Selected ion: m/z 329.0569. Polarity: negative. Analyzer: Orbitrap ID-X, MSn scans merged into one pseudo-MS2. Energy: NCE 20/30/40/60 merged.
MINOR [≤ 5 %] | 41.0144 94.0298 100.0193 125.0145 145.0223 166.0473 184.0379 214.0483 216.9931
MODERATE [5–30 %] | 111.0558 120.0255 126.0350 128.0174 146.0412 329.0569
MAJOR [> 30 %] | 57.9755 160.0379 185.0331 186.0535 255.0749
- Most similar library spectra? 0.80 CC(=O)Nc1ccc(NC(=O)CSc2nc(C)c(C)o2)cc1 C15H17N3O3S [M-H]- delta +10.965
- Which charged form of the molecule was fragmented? [M-H]-
- Which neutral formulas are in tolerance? C11H17ClF6S (-0.6 ppm), C12H10N8O2S (-1.7 ppm), C14H13F3N2O2S (-2.4 ppm), C9H19N2O7PS (-2.7 ppm), C12H12F6N2S (+5.0 ppm); 50 CHNOPSFCl formulas within 5 ppm
- Neutral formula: C14H13F3N2O2S
- Which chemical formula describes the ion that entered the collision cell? C14H12F3N2O2S-
- Key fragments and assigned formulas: 186.0535 C9H7F3N-, 160.0379 C7H5F3N-, 57.9755 CNS-
- Structural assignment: Cc1nc(SCC(=O)Nc2cccc(C(F)(F)F)c2)oc1C
- Compound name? 2-[(4,5-dimethyl-1,3-oxazol-2-yl)sulfanyl]-N-[3-(trifluoromethyl)phenyl]acetamide
